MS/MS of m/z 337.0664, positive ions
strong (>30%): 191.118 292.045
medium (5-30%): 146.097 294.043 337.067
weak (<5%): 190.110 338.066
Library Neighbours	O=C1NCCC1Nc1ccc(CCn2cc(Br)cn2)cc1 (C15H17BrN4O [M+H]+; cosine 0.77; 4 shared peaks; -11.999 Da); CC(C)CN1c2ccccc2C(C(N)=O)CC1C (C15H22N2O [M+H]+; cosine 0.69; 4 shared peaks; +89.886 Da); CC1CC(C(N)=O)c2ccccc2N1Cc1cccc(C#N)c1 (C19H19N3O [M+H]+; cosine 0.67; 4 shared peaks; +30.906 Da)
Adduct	[M+H]+
Neutral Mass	336.0586
Formula	C14H17BrN4O
Name	2-({4-[2-(4-bromo-1H-pyrazol-1-yl)ethyl]phenyl}amino)propanamide
Smiles	CC(Nc1ccc(CCn2cc(Br)cn2)cc1)C(N)=O
Instrument	Bruker timsTOF Pro 2
Collision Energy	20 eV
Ccs	165.7
